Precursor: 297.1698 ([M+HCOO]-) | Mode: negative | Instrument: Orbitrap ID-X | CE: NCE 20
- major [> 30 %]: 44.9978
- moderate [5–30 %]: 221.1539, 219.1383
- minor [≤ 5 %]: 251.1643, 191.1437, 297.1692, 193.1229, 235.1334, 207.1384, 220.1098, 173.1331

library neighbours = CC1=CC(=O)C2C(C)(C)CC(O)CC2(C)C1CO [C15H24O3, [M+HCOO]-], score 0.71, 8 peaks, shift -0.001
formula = C15H24O3
fragments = 251.1643 C15H23O3-; 221.1539 C14H21O2-; 219.1383 C14H19O2-
rdbe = 4
np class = Terpenoids; Sesquiterpenoids
smiles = CC1=CC(=O)C2C(C)(C)CCCC2(C)C1(O)CO
name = 9alpha,11-Dihydroxydrim-7-en-6-one
reported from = Aspergillus ustus
